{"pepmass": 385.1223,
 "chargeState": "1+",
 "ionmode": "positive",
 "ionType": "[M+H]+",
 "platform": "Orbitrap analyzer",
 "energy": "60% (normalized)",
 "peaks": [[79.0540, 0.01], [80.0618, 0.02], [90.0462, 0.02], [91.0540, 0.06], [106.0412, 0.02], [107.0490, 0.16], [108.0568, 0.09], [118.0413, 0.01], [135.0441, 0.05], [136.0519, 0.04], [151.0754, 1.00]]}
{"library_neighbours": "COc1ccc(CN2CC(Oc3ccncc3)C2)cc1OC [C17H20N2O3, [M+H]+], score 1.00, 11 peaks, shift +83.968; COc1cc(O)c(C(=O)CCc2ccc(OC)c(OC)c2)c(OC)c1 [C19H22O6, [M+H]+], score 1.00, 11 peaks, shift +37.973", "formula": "C20H20N2O4S", "fragments": "151.0754 C9H11O2+, 108.0568 C7H8O+, 107.0490 C7H7O+", "diagnostic_ions": "107.0490 = hydroxybenzyl, 91.0540 = benzyl/tropylium", "smiles": "COc1ccc(CNCc2csc(-c3ccc4c(c3)OCO4)n2)cc1OC"}
